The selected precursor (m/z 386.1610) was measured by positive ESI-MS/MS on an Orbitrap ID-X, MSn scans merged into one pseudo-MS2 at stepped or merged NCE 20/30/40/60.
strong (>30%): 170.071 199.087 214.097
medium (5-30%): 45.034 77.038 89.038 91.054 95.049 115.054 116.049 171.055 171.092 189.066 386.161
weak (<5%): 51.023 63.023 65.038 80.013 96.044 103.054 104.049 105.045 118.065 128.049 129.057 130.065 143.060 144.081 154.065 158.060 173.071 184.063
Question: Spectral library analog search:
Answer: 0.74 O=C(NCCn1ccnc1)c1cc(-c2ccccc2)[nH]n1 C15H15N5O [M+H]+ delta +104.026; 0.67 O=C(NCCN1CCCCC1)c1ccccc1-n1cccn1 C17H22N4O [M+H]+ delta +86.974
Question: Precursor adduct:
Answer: [M+H]+
Question: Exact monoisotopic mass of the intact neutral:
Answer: 385.1539
Question: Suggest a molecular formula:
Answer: C22H19N5O2
Question: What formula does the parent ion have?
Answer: C22H20N5O2+
Question: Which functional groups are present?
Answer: amide; benzene ring; pyrazole
Question: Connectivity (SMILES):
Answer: O=C(NCCn1nc(-c2ccccc2)ccc1=O)c1cc(-c2ccccc2)n[nH]1
